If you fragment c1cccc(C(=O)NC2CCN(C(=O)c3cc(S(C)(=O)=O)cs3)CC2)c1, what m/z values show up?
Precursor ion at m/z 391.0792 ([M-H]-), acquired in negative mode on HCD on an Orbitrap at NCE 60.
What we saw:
mass/charge,relative abundance
41.9981,27
63.9619,75
78.9854,100
97.0112,10
113.0061,26
137.0714,8
146.0606,8
160.9730,54
